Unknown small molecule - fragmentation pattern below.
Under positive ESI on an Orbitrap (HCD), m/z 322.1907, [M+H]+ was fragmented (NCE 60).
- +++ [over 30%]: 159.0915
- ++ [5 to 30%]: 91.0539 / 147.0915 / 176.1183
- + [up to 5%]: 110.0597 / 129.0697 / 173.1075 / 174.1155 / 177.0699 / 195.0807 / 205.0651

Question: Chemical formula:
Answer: C20H23N3O
Question: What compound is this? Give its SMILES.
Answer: Cc1cccn2cc(CCNC(=O)CCCc3ccccc3)nc12
